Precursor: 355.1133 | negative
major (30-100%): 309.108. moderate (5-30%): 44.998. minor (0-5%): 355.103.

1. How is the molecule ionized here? [M+HCOO]-
2. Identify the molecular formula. C13H13F3N6
3. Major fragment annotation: 309.108 C13H12F3N6-
4. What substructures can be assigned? pyrazole, trifluoromethyl
5. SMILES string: c1cnc(NCCc2cnn(C)c2)c2cc(C(F)(F)F)nn12
6. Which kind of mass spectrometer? Orbitrap ID-X
7. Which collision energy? 15% (normalized)
